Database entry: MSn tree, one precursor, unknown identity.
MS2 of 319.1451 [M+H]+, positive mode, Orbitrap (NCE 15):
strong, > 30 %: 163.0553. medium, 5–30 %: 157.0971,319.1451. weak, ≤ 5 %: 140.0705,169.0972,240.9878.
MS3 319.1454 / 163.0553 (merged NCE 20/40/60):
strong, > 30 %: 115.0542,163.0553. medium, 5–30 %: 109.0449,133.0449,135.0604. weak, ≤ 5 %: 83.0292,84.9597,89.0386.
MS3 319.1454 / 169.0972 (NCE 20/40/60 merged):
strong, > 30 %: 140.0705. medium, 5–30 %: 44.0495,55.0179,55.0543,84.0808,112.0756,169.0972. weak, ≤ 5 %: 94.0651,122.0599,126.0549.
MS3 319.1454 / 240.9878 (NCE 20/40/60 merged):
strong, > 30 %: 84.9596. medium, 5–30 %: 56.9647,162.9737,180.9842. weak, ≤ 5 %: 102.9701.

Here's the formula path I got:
C17H20FN2O3+, minus C7H12N2O2 gives C10H8FO+
C17H20FN2O3+, minus C9H7FO gives C8H13N2O2+
formula: C17H19FN2O3
smiles: Cc1c(CNC(=O)C2CCN(C)C(=O)C2)oc2ccc(F)cc12
